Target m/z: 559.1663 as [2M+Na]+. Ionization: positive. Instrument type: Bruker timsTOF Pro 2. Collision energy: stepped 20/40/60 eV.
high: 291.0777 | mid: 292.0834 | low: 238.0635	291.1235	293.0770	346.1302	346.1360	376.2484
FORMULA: C12H16N2O3S
